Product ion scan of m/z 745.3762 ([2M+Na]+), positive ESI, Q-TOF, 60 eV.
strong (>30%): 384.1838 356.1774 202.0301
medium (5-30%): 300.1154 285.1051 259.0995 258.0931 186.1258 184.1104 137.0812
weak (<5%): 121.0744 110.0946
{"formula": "C18H27N5OS", "precursor_ion": "C36H54N10NaO2S2+", "fragments": "384.1838 C18H27N5NaOS+, 202.0301 C9H9NNaOS+, 186.1258 C11H17NNa+", "smiles": "c1ccccc1CN(C(=O)CSc1nnnn1CC(C)C)C(C)(C)C"}
